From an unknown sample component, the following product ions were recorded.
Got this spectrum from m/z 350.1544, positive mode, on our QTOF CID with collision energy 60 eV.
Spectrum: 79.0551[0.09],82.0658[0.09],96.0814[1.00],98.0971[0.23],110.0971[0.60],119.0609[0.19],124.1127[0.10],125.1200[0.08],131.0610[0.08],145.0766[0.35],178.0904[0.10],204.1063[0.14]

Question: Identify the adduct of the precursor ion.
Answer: [M+H]+
Question: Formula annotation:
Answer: C17H23N3O3S
Question: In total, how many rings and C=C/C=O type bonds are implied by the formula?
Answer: 8
Question: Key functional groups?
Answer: amide; benzene ring; piperidine; imidazole
Question: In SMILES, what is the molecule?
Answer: CC(C(=O)N1CCC(CS(C)(=O)=O)CC1)n1cnc2ccccc21
